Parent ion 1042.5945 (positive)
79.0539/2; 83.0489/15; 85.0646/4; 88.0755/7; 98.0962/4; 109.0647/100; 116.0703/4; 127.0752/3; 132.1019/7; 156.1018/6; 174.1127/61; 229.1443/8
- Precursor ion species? [M+H]+
- Empirical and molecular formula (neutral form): C53H87NO19
- What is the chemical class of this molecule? Carbohydrates and carbohydrate conjugates
- Name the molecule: Tylvalosin
- Which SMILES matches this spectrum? C(=O)(CC(C)C)OC1C(C)OC(OC2C(C)OC(OC3C(CC=O)CC(C)C(=O)C=CC(C)=CC(COC4OC(C)C(O)C(OC)C4OC)C(CC)OC(=O)CC(OC(C)=O)C3C)C(O)C2N(C)C)CC1(C)O
- Instrument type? Orbitrap ID-X
- Which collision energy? 30% (normalized)
